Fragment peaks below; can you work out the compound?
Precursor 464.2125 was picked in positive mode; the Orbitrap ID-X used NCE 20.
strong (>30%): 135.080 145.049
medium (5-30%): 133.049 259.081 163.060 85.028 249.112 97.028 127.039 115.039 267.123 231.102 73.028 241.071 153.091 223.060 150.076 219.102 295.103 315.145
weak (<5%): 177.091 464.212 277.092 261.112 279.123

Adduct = [M+NH4]+
Formula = C20H30O11
Rdbe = 6
Np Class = Shikimates and Phenylpropanoids / Phenylethanoids (C6-C2)
Smiles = COc1ccc(CCOC2OC(COC3OCC(O)C(O)C3O)C(O)C(O)C2O)cc1
Name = 2-(4-methoxyphenyl)ethyl 6-O-a-L-arabinopyranosyl-b-D-glucopyranoside
Reported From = Rhodiola rosea, Rhodiola heterodonta
